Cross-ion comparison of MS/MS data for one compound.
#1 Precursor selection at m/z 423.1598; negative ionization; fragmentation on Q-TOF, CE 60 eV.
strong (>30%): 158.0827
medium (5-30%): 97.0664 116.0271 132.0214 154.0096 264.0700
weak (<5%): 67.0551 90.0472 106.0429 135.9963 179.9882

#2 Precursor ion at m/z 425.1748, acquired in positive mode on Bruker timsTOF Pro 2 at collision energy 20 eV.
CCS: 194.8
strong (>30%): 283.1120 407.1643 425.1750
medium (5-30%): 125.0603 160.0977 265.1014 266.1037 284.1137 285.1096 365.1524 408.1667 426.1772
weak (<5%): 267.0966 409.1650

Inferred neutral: 424.1671 from 423.1598 as [M-H]-, 424.1675 from 425.1748 as [M+H]+
Proposed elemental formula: C20H28N2O6S
Formula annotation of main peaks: from the [M+H]+ precursor, 407.1643 C20H27N2O5S+; 283.1120 C13H19N2O3S+; 265.1014 C13H17N2O2S+; 160.0977 C7H14NO3+; 125.0603 C7H9O2+
What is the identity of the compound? 2-(4-{2-[4-(piperidine-1-sulfonyl)phenyl]acetamido}oxan-4-yl)acetic acid
Annotation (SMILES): O=C(O)CC1(NC(=O)Cc2ccc(S(=O)(=O)N3CCCCC3)cc2)CCOCC1
